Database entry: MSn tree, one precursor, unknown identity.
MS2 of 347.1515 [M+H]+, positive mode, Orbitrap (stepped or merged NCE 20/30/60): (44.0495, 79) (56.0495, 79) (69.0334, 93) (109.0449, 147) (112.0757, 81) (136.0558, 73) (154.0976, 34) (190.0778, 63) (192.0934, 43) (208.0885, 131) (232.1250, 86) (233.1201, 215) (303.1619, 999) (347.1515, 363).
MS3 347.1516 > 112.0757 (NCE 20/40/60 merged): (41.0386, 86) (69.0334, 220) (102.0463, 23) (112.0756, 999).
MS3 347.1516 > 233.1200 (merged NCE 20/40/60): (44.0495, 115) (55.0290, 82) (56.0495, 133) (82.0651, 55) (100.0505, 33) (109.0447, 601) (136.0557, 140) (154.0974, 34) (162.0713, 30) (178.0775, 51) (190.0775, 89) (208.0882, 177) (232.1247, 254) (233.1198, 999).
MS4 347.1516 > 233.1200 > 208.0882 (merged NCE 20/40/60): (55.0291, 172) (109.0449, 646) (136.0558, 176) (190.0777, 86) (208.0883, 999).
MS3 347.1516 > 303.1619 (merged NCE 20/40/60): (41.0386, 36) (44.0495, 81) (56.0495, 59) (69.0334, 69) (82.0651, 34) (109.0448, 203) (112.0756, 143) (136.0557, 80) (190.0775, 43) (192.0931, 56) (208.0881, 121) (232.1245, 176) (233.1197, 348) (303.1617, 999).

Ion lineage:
C17H20FN4O3+ -(C11H10FN3O2)-> C6H10NO+
C17H20FN4O3+ -(C5H6O3)-> C12H14FN4+
C17H20FN4O3+ -(CO2)-> C16H20FN4O+
From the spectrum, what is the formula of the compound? C17H19FN4O3. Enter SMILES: CC(C)(C(=O)O)C(=O)N1CCn2c(Cc3ccccc3F)nnc2C1.
